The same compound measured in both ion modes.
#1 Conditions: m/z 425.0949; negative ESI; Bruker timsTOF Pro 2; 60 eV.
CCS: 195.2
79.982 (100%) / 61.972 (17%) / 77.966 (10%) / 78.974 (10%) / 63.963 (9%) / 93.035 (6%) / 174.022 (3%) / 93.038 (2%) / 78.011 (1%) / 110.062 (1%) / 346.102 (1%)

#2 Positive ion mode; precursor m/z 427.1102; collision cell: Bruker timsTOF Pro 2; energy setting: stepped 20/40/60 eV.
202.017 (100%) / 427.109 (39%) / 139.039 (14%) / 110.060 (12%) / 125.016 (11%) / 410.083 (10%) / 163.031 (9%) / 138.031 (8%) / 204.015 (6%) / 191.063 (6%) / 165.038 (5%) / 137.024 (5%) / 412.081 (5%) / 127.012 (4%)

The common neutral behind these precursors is 426.1022 from 425.0949 as [M-H]-; 426.1029 from 427.1102 as [M+H]+.
{"formula": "C19H23ClN2O5S", "fragments": "from the [M+H]+ precursor, 410.083 C19H21ClNO5S+, 202.017 C7H8NO4S+, 163.031 C10H8Cl+, 125.016 C7H6Cl+, 110.060 C6H8NO+", "smiles": "Cc1oc(C)c(S(N)(=O)=O)c1C(=O)NCC1(c2cccc(Cl)c2)CCOCC1"}
